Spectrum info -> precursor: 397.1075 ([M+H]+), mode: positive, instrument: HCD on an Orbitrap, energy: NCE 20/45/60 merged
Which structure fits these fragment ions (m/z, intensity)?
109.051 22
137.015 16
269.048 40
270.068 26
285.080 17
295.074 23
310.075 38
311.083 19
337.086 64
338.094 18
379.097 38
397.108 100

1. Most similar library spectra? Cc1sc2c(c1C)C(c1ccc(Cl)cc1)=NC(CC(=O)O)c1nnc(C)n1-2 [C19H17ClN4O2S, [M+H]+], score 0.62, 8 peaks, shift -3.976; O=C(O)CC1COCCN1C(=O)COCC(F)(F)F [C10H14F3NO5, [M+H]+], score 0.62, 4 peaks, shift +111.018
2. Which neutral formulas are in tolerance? C16H18F2N6S2 (0.0 ppm), C20H17ClN4O3 (+3.3 ppm), C15H22F2N2O4S2 (+3.3 ppm); 102 CHNOPSFCl formulas within 5 ppm
3. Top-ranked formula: C20H17ClN4O3
4. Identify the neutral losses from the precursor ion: H2O (water) to 379.097, C2H4O2 (acetic acid) to 337.086
5. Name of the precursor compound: I-BET762 carboxylic acid
6. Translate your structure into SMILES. COc1ccc2c(c1)C(c1ccc(Cl)cc1)=NC(CC(=O)O)c1nnc(C)n1-2
